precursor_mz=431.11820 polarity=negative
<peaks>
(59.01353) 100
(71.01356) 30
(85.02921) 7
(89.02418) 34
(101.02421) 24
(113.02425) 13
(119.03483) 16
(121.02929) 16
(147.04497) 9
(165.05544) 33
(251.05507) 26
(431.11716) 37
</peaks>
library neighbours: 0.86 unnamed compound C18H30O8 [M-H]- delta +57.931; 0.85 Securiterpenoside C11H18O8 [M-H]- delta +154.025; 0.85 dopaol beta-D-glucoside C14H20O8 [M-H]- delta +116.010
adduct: [M-H]-
neutral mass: 432.1268
formula: C18H24O12
diagnostic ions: 113.02425 = hexuronic-acid or hexose ring fragment, 59.01353 = acetate or sugar cross-ring ion
class: Terpene glycosides
groups: carboxylic acid, ester, alcohol, glycoside
name: Asperulosidic acid
smiles: CC(=O)OCC1=CC(O)C2C(C(=O)O)=COC(OC3OC(CO)C(O)C(O)C3O)C12
instrument: Orbitrap ID-X
collision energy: merged NCE 20/30/60
